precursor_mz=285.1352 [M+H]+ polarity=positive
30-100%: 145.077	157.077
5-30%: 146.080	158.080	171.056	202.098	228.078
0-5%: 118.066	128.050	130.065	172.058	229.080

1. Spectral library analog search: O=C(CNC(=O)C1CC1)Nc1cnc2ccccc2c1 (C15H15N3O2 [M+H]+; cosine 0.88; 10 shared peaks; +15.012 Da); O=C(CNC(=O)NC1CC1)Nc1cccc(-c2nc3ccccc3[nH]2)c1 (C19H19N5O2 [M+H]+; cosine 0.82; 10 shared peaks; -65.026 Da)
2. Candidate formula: C15H16N4O2
3. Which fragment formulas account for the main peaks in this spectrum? 171.056 C10H7N2O+, 157.077 C10H9N2+, 145.077 C9H9N2+
4. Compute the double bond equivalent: 10
5. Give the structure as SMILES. O=C(CNC(=O)NC1CC1)Nc1cnc2ccccc2c1
6. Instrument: Bruker timsTOF Pro 2
7. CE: 40 eV
8. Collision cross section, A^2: 170.2
